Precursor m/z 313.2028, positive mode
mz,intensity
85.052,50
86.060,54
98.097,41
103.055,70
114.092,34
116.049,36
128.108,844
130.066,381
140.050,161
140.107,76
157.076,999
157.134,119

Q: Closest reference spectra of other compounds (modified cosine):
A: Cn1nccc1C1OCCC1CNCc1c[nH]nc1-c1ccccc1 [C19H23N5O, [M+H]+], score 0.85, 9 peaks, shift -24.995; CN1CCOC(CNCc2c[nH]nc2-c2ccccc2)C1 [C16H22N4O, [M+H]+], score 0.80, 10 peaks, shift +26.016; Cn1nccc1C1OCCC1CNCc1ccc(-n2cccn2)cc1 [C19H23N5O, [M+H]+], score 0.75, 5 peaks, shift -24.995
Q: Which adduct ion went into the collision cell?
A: [M+H]+
Q: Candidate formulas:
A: C18H24N4O (+1.6 ppm), C15H30F2O2S (+6.6 ppm), C14H30ClFN2O2 (-7.9 ppm), C12H29ClN4O3 (+8.7 ppm); 20 CHNOPSFCl formulas within 10 ppm
Q: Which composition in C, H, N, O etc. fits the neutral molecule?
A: C18H24N4O
Q: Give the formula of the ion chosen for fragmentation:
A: C18H25N4O+
Q: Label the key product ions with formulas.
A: 157.076 C10H9N2+; 140.050 C10H6N+; 128.108 C7H14NO+
Q: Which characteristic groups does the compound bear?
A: secondary amine, tertiary amine, benzene ring, morpholine, pyrazole
Q: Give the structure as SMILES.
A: c1ccc(-c2n[nH]cc2CNCC2CN(C3CC3)CCO2)cc1
Q: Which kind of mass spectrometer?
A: Bruker timsTOF Pro 2
Q: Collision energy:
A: 40 eV
Q: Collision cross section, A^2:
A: 174.6
